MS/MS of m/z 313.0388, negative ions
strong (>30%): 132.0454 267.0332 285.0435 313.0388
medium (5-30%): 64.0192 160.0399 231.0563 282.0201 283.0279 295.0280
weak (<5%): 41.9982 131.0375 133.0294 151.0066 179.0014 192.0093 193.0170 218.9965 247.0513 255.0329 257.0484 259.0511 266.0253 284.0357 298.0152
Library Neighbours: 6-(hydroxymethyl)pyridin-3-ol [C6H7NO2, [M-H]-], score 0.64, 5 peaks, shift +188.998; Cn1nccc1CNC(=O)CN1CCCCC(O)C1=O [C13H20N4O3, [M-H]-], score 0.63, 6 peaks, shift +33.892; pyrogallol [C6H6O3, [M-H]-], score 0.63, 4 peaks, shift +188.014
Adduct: [M-H]-
Neutral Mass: 314.0458
Formula: C16H11ClN2O3
Precursor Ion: C16H10ClN2O3-
Fragments: 295.0280 C16H8ClN2O2-; 285.0435 C15H10ClN2O2-; 283.0279 C15H8ClN2O2-; 282.0201 C15H7ClN2O2-; 267.0332 C15H8ClN2O-; 247.0513 C15H7N2O2-; 231.0563 C15H7N2O-; 151.0066 C7H4ClN2-
Neutral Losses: H2O (water) to 295.0280; CO (carbon monoxide) to 285.0435; CH2O (formaldehyde) to 283.0279
Diagnostic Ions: 41.9982 = cyanate
Smiles: O=c1[nH]c(Cc2cccc3c2OCO3)nc2cc(Cl)ccc12
Instrument: Orbitrap ID-X, MSn scans merged into one pseudo-MS2
Collision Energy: merged NCE 20/40/45/60
